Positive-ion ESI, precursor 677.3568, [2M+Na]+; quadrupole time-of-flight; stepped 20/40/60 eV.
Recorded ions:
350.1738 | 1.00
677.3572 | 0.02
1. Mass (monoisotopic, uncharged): 327.1834
2. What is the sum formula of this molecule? C20H25NO3
3. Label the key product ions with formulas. 350.1738 C20H25NNaO3+
